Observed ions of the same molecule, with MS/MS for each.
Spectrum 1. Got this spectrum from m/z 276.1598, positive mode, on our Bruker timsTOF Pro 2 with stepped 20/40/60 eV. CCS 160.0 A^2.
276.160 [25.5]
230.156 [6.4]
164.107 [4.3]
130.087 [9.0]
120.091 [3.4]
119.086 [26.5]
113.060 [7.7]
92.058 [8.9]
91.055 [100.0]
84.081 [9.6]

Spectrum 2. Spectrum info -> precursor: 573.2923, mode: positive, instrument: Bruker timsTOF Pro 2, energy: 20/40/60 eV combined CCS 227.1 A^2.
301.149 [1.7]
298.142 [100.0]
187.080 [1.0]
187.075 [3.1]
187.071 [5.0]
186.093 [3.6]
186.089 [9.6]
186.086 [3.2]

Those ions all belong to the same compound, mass 275.1525 from 276.1598 as [M+H]+, 275.1515 from 573.2923 as [2M+Na]+.
Q: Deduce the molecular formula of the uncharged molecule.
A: C16H21NO3
Q: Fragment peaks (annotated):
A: from the [2M+Na]+ precursor, 298.142 C16H21NNaO3+; 186.089 C10H13NNaO+
Q: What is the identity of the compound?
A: 2-(2-benzylpropanamido)-2-cyclopropylpropanoic acid
Q: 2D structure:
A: CC(Cc1ccccc1)C(=O)NC(C)(C(=O)O)C1CC1
